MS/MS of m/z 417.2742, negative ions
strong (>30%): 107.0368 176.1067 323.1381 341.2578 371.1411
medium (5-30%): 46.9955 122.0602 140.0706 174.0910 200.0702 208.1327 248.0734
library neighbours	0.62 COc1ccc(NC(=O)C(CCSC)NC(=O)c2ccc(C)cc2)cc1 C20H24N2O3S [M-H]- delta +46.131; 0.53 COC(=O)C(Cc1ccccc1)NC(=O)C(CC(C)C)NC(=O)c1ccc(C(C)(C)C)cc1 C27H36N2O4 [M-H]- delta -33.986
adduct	[M-H]-
candidate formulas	C24H41ClF2O (+0.2 ppm), C20H34N8O2 (+2.4 ppm), C24H38N2O4 (-4.0 ppm); 17 CHNOPSFCl formulas within 5 ppm
formula	C24H38N2O4
groups	ester; amide; methoxy; benzene ring
smiles	COC(=O)C(CC(C)C)NC(=O)C(CC(C)C)NC(=O)c1ccc(C(C)(C)C)cc1
name	methyl N-((4-tert-butylphenyl)carbonyl)leucylleucinate
instrument	Orbitrap ID-X
collision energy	NCE 30%
